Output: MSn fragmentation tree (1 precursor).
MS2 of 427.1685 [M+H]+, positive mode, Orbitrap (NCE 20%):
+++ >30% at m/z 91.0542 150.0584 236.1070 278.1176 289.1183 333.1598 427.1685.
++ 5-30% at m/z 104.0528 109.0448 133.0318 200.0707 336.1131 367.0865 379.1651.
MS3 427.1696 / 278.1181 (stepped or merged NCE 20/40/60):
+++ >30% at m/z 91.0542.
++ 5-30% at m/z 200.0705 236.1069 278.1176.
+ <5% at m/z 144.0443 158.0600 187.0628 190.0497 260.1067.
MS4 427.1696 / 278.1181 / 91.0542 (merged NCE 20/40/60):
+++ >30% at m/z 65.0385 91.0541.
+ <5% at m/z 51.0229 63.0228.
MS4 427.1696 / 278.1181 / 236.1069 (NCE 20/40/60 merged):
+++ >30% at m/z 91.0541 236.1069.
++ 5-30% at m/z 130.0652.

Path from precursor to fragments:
C23H27N2O4S+, minus C5H11NO2S gives C18H16NO2+, minus C11H9NO2 gives C7H7+
C23H27N2O4S+, minus C5H11NO2S gives C18H16NO2+, minus C2H2O gives C16H14NO+
Question: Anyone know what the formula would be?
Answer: C23H26N2O4S
Question: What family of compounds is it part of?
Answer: Organic acids and derivatives > Carboxylic acids and derivatives > Amino acids, peptides, and analogues
Question: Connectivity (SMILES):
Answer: CSCCC(NC(=O)CCn1ccc2ccc(OCc3ccccc3)cc21)C(=O)O
